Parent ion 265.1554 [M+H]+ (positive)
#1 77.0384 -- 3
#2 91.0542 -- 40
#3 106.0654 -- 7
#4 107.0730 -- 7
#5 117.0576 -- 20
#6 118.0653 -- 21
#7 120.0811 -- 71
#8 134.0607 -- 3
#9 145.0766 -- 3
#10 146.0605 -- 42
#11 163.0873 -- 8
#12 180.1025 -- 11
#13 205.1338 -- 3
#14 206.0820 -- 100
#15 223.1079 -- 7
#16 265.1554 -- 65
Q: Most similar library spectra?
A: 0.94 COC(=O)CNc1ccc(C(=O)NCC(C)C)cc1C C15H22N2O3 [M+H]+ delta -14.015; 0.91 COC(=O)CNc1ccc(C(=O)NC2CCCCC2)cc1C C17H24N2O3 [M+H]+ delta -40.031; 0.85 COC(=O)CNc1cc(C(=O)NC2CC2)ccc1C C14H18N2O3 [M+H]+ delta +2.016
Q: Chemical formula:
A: C14H20N2O3
Q: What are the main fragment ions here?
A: 206.0820 C11H12NO3+, 146.0605 C9H8NO+, 120.0811 C8H10N+
Q: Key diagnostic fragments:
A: 77.0384 = phenyl
Q: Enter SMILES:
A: COC(=O)CNc1ccc(C(=O)NC(C)C)cc1C
Q: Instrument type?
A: Bruker timsTOF Pro 2
Q: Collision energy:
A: 20/40/60 eV combined
Q: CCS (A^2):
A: 166.8
